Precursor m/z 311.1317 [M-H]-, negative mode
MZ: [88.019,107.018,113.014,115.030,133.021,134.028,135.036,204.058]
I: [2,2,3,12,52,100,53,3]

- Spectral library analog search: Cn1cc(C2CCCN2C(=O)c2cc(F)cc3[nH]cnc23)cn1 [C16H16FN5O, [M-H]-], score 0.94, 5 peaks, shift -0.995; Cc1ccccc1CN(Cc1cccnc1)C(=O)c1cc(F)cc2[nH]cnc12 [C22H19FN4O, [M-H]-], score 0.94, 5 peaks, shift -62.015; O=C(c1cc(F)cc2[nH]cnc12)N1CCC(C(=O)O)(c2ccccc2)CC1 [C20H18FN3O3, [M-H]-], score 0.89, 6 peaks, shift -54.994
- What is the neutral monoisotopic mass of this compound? 312.1386
- Candidate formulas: C11H25ClN4O2S (+1.0 ppm), C17H17FN4O (+1.1 ppm), C16H21FO5 (+5.4 ppm); 35 CHNOPSFCl formulas within 10 ppm
- What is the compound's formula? C17H17FN4O
- What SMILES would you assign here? CCN(C(=O)c1cc(F)cc2[nH]cnc12)C(C)c1cccnc1
- Which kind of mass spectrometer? Bruker timsTOF Pro 2
- Collision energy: 60 eV
- CCS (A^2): 170.2
